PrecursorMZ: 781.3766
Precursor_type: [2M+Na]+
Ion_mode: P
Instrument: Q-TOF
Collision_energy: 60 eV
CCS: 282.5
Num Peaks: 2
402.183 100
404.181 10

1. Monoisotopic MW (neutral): 379.1930
2. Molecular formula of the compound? C19H29N3O3S
